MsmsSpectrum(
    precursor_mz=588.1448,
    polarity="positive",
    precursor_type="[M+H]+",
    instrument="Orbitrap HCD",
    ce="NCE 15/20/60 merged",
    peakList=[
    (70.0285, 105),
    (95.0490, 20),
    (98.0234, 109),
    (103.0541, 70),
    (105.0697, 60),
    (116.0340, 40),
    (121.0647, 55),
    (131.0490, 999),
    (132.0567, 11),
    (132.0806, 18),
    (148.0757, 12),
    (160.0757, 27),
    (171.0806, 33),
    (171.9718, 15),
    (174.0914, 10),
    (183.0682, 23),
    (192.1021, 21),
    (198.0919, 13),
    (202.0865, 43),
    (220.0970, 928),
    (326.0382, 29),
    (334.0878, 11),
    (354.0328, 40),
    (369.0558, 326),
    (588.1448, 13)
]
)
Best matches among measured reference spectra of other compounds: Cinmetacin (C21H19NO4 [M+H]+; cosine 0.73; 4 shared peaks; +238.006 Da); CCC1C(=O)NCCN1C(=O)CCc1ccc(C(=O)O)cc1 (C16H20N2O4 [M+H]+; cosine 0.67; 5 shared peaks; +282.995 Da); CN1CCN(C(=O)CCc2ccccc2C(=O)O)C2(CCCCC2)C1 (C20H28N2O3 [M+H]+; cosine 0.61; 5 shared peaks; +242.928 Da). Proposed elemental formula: C32H27Cl2N3O4. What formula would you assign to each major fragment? 369.0558 C20H15Cl2N2O+, 220.0970 C12H14NO3+, 131.0490 C9H7O+, 98.0234 C4H4NO2+, 70.0285 C3H4NO+. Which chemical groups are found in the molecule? carboxylic acid; amide; methoxy; benzene ring; pyrazole; aryl chloride. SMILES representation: CC(c1ccc(C(=O)NCCC(=O)O)cc1)n1nc(-c2cc(Cl)cc(Cl)c2)cc1-c1ccc2cc(OC)ccc2c1.
